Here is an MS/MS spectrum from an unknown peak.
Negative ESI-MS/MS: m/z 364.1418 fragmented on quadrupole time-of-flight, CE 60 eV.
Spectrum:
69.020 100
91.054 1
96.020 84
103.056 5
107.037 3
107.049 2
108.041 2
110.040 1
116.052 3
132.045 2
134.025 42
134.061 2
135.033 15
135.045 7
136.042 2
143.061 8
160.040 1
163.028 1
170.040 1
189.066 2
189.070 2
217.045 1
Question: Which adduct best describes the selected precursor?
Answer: [M-H]-
Question: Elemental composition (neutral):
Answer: C19H19N5O3
Question: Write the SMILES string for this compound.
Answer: O=C(NCc1ccc2c(c1)OCCO2)C(Cc1ccccc1)n1cnnn1
